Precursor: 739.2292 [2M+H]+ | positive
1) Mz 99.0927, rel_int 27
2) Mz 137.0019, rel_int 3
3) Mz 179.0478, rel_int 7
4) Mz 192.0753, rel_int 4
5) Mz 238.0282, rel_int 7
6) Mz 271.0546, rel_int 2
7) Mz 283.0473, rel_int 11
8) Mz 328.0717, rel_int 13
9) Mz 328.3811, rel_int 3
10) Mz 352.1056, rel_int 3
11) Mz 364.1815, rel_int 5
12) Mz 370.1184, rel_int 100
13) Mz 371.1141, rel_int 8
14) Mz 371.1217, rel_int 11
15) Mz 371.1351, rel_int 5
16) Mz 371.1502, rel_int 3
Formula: C14H19N5O5S
Smiles: CC(C)NC(=O)CNS(=O)(=O)c1cnc2c(c1)c(=O)n(C)c(=O)n2C
Instrument: Bruker timsTOF Pro 2
Collision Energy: 40 eV
Ccs: 249.0
